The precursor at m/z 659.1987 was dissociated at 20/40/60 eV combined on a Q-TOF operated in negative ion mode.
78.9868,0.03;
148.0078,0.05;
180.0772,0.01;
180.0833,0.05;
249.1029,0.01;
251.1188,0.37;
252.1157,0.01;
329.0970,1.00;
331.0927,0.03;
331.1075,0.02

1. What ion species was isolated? [2M-H]-
2. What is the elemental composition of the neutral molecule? C17H18N2O3S
3. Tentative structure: CC(NS(C)(=O)=O)C(=O)Nc1ccc2c(c1)Cc1ccccc1-2
4. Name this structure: N-(9H-fluoren-2-yl)-2-methanesulfonamidopropanamide
